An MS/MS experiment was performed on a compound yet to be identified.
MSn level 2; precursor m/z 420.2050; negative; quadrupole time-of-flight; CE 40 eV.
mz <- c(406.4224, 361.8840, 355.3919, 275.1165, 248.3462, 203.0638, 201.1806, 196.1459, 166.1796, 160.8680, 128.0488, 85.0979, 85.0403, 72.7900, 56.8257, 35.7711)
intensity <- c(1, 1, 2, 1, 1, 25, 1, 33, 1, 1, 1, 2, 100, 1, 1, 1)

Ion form [M+HCOO]-; neutral M computed as 420.2050 - 44.9982 = 375.2068.
Taking C19H26FN5O2 from the 42 candidates at 10 ppm (-0.7 ppm error, RDBE 9).
Fragment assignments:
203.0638 C11H8FN2O-, loss of C9H19N3O3
196.1459 C10H18N3O-, loss of C10H9FN2O3
85.0403 C3H5N2O-, loss of C17H22FN3O3
Product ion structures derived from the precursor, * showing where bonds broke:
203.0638 *C(C)c1nc(-c2ccc(F)c(C)c2)no1
196.1459 *C(C)NC(=O)NCC1CCN(C)CC1
85.0403 *NC(=O)NC(*)C
Taken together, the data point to 3-{1-[3-(4-fluoro-3-methylphenyl)-1,2,4-oxadiazol-5-yl]ethyl}-1-[(1-methylpiperidin-4-yl)methyl]urea (C19H26FN5O2; Cc1cc(-c2noc(C(C)NC(=O)NCC3CCN(C)CC3)n2)ccc1F).
